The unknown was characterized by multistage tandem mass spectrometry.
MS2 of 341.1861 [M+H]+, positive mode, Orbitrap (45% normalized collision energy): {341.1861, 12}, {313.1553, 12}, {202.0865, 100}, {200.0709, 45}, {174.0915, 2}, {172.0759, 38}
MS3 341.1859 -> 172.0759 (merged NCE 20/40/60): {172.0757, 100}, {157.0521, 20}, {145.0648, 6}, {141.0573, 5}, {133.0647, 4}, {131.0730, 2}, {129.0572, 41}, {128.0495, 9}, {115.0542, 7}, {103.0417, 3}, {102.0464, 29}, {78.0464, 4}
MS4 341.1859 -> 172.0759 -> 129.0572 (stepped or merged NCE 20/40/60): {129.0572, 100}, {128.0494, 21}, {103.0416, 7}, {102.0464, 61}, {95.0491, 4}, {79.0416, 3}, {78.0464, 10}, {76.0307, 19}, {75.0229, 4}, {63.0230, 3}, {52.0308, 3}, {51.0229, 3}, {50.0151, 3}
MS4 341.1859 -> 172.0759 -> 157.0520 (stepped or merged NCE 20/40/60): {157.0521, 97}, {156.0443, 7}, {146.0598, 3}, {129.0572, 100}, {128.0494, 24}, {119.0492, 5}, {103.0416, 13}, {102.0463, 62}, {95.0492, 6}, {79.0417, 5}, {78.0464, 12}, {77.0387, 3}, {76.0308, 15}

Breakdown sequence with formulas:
C20H25N2O3+ -(C9H15NO2)-> C11H10NO+ -(C2H3O)-> C9H7N+
C20H25N2O3+ -(C9H15NO2)-> C11H10NO+ -(CH3)-> C10H7NO+
What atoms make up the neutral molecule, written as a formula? C20H24N2O3
Assigned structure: COc1ccc2nc(C)c(C(=O)N3CCOCC4(CCC4)C3)cc2c1
